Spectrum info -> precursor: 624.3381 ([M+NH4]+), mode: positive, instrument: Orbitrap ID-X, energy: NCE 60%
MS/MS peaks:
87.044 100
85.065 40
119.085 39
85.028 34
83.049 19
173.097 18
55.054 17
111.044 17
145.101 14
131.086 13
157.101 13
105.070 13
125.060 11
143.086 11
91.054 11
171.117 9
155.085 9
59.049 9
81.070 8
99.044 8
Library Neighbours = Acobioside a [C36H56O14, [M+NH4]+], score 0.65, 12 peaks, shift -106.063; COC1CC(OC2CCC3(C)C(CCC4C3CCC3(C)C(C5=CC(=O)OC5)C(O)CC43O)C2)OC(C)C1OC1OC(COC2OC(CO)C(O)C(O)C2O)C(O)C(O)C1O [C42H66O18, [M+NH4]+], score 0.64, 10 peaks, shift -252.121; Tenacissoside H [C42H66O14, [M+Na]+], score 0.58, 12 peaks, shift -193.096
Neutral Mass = 606.3040
Formula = C32H46O11
Fragments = 173.097 C12H13O+, 119.085 C9H11+, 111.044 C6H7O2+, 87.044 C4H7O2+, 85.065 C5H9O+, 85.028 C4H5O2+, 83.049 C5H7O+, 55.054 C4H7+
Rdbe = 10
Groups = ester; lactone; alcohol; methoxy; steroid-type tetracycle
Smiles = COC1C(O)C(C)OC(OC2C=C3C(OC(C)=O)CC4(O)C(CCC5(C)C(C6=CC(=O)OC6)CCC54O)C3(C)CC2)C1O
